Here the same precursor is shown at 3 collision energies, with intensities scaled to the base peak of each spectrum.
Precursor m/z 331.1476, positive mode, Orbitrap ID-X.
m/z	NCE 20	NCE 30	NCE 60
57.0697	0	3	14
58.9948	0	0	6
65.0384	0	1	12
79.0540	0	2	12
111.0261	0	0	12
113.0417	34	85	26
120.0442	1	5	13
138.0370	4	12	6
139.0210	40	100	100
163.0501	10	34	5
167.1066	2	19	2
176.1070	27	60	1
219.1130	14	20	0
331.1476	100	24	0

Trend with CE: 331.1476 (C18H23N2O2S+) dominant early, 139.0210 (C7H7OS+) dominant late.
So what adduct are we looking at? [M+H]+
Main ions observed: 219.1130 C12H15N2O2+, 176.1070 C11H14NO+, 163.0501 C8H7N2O2+, 139.0210 C7H7OS+, 138.0370 C7H8NS+, 120.0442 C7H6NO+, 113.0417 C6H9S+, 111.0261 C6H7S+
Which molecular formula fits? C18H22N2O2S
Molecular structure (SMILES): CCCCOc1cccc(C=NNC(=O)c2csc(C)c2C)c1
